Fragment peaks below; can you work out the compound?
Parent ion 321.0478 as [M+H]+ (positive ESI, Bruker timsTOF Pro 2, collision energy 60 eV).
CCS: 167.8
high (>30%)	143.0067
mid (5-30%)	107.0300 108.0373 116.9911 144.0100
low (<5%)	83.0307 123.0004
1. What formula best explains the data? C12H14ClFN2O3S
2. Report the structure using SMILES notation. Fc1ccc(CS(=O)(=O)N2CCNC(=O)C2C)cc1Cl
